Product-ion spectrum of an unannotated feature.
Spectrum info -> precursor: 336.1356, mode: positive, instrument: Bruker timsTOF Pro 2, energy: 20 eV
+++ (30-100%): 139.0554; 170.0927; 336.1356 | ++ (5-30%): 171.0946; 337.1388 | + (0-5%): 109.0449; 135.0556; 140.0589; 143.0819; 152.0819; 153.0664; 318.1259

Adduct [M+H]+ -> M = 336.1356 - 1.0073 = 335.1283 Da
Mass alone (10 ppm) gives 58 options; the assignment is C16H18FN3O4, error +0.6 ppm, RDBE 9.
Fragment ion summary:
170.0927 C7H12N3O2+, loss of C9H7FO2
139.0554 C8H8FO+, loss of C8H11N3O3
Q: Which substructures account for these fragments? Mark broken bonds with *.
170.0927 *NC1COCC1Oc1cn[nH]c1
139.0554 *Cc1cc(F)ccc1OC
Hence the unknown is COc1ccc(F)cc1CC(=O)NC1COCC1Oc1cn[nH]c1, corresponding to C16H18FN3O4.
